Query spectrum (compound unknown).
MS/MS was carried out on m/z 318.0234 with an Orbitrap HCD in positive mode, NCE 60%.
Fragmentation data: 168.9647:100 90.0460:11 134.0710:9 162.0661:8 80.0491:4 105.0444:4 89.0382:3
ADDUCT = [M+H]+
FORMULA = C14H12BrN3O
GROUPS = aniline nitrogen; benzene ring; furan; pyrazole; aryl bromide
NAME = N-(4-bromobenzyl)-N-[3-(2-furyl)-1H-pyrazol-5-yl]amine
SMILES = c1cc(Br)ccc1CNc1cc(-c2ccco2)[nH]n1
